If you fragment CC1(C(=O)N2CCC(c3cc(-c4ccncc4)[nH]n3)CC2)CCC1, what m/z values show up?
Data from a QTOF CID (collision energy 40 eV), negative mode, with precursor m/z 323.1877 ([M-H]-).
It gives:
84.0445 | 0.07 / 112.0754 | 0.09 / 183.0775 | 0.08
198.1037 | 0.63 / 210.1030 | 0.41 / 225.1121 | 0.02
295.1557 | 1.00 / 323.1866 | 0.27
CCS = 201.2
